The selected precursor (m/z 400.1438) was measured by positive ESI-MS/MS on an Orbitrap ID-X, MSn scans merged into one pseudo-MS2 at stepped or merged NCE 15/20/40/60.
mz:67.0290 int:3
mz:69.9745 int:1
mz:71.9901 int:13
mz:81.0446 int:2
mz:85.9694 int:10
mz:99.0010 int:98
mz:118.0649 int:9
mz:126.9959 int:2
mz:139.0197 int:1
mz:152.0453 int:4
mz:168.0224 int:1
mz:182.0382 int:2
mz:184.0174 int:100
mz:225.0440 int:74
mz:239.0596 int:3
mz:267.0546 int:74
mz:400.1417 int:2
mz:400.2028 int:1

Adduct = [M+H]+
Candidate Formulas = C19H21N5O3S (0.0 ppm), C16H19F2N5O5 (+2.8 ppm), C16H28ClFNO5P (-3.1 ppm), C19H24ClF2N3S (+4.4 ppm), C11H20ClF2N9O3 (+4.9 ppm); 65 CHNOPSFCl formulas within 5 ppm
Formula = C19H21N5O3S
Precursor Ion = C19H22N5O3S+
Fragments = 267.0546 C10H11N4O3S+; 225.0440 C8H9N4O2S+; 118.0649 C8H8N+; 85.9694 C2NOS+; 71.9901 C2H2NS+
Smiles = Cn1c(=O)c2nc(SCC(=O)N3CCCc4ccccc43)n(C)c2n(C)c1=O
